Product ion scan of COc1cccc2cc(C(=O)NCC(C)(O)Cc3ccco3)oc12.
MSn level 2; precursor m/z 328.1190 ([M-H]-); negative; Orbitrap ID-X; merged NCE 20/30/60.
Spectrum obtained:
41.9980[7] (CNO-),70.0292[16] (C3H4NO-),81.0340[4] (C5H5O-),98.0242[69] (C4H4NO2-),132.0208[30],
147.0445[18] (C9H7O2-),180.0665[2] (C9H10NO3-),246.0772[100] (C13H12NO4-),310.1085[3] (C18H16NO4-),328.1186[10] (C18H18NO5-)
